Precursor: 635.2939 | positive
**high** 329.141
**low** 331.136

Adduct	[2M+Na]+
Formula	C15H22N4OS
Fragments	329.141 C15H22N4NaOS+
Instrument	Bruker timsTOF Pro 2
Collision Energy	stepped 20/40/60 eV
Ccs	254.3
